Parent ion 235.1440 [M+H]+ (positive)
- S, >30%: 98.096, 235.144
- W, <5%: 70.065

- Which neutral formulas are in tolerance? C13H18N2O2 (-0.4 ppm), C8H19ClN6 (+3.2 ppm), C6H18N8S (-3.4 ppm)
- What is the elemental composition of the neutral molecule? C13H18N2O2
- Assign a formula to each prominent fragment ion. 98.096 C6H12N+
- Annotated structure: CN1CCC(Nc2ccccc2C(=O)O)CC1
- What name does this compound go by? 2-[(1-methylpiperidin-4-yl)amino]benzoic acid
- Instrument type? Orbitrap ID-X
- Collision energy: NCE 20%
